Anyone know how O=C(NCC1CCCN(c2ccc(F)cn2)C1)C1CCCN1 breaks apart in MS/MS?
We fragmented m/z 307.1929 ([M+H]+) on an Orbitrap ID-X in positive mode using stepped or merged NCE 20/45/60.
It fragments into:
peak_mz|norm. int.|annotation
70.065|100|C4H8N+
125.051|5|C6H6FN2+
139.066|35|C7H8FN2+
193.113|33|C11H14FN2+
210.140|16|C11H17FN3+
307.193|93|C16H24FN4O+
